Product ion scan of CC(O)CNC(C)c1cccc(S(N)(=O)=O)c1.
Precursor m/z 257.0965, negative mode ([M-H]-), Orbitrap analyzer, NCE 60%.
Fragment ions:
tall, 30-100%	182.0274 [C8H8NO2S-] 79.9806 [H2NO2S-]
medium, 5-30%	118.0657 [C8H8N-] 92.0500 78.9728 [HNO2S-] 63.9619 [O2S-] 61.9701 [NOS-]
short, 0-5%	156.0118 [C6H6NO2S-]
